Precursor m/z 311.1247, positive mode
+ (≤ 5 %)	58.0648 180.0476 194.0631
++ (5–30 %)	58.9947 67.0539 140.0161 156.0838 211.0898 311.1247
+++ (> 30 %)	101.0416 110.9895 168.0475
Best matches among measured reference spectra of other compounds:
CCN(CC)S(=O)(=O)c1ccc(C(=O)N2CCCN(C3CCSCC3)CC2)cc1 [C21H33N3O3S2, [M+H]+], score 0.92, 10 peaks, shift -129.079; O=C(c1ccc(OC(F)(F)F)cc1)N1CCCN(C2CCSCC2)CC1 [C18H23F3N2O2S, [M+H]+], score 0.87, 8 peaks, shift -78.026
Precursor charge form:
[M+H]+
Elemental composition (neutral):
C15H22N2OS2
Peak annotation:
168.0475 C8H10NOS+, 156.0838 C8H14NS+, 110.9895 C5H3OS+, 101.0416 C5H9S+, 58.9947 C2H3S+
Degrees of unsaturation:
6
Functional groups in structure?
amide, tertiary amine, thioether, thiophene
Structure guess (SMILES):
O=C(c1cccs1)N1CCCN(C2CCSCC2)CC1
Instrument:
Orbitrap ID-X
Energy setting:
NCE 45
